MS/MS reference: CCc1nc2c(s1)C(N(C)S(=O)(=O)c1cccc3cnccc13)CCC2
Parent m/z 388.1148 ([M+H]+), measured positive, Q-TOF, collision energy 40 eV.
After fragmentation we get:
m/z, rel_int [%]
181.080, 100
223.054, 96
168.073, 70
167.071, 68
166.069, 33
196.103, 27
153.049, 15
195.096, 13
129.058, 11
388.115, 10
163.124, 6
146.061, 6
194.027, 4
152.054, 3
140.054, 2
113.030, 2
Ion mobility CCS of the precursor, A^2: 191.1
